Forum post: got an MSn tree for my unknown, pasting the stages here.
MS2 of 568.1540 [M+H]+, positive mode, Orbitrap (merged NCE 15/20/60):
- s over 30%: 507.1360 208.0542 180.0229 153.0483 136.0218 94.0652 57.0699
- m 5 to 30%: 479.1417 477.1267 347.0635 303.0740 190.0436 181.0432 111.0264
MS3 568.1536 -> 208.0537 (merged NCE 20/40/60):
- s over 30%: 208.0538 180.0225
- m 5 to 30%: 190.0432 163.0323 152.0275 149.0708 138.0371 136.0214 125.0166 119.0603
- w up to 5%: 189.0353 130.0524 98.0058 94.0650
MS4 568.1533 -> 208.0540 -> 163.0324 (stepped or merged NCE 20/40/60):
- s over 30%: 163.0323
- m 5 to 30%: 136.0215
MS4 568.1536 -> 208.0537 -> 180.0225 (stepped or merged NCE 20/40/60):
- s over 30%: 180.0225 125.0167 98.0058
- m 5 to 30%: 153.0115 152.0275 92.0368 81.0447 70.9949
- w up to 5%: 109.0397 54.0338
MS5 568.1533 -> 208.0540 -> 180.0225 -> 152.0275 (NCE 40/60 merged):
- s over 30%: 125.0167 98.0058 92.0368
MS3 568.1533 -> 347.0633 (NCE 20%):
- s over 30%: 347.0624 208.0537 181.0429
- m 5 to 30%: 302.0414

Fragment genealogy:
C23H30N5O8S2+ -(C14H20N2O7S)-> C9H10N3OS+ -(CH3NO)-> C8H7N2S+
C23H30N5O8S2+ -(C14H20N2O7S)-> C9H10N3OS+ -(C2H4)-> C7H6N3OS+ -(CO)-> C6H6N3S+
C23H30N5O8S2+ -(C8H15NO6)-> C15H15N4O2S2+
Proposed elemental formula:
C23H29N5O8S2
Putative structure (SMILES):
CCC=C(C(=O)NC1C(=O)N2C(C(=O)OCOC(=O)C(C)(C)C)=C(COC(N)=O)CSC12)c1csc(N)n1
State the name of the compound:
Cefcapene pivoxil
